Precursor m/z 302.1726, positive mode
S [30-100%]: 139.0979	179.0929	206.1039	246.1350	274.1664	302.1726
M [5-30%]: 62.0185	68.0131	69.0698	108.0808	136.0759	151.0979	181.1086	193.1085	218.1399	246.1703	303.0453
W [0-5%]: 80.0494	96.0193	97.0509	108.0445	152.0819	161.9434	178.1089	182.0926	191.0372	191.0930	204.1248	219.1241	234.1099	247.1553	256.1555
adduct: [M+H]+
candidate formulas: C14H19N7O (+0.7 ppm), C11H20FN7O2 (-3.1 ppm), C19H21F2N (+3.7 ppm); 8 CHNOPSFCl formulas within 5 ppm
formula: C14H19N7O
groups: amide
smiles: CC1CN(C(=O)c2cn(CC3CCC3)nn2)c2ncnn2C1
instrument: Orbitrap ID-X
collision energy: NCE 30%
